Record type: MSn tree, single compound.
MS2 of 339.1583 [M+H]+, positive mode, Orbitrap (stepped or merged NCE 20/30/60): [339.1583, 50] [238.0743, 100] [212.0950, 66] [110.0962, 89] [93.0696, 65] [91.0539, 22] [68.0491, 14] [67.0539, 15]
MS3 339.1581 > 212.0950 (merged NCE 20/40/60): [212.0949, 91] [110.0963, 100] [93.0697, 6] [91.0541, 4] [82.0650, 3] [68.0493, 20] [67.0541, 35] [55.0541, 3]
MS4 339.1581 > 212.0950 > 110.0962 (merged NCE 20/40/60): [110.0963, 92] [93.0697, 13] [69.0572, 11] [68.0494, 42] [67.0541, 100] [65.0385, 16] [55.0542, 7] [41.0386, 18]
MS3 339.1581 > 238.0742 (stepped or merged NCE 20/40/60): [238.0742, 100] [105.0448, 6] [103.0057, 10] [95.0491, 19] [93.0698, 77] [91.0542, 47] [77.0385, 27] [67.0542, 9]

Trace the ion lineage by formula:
C16H24ClN4O2+ -(C6H9NO2)-> C10H15ClN3+ -(C3H3ClN2)-> C7H12N+
C16H24ClN4O2+ -(C5H11NO)-> C11H13ClN3O+
- Neutral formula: C16H23ClN4O2
- In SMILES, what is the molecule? O=C(NC1CCOCC1)N1C2CCC1CC(n1cc(Cl)cn1)C2
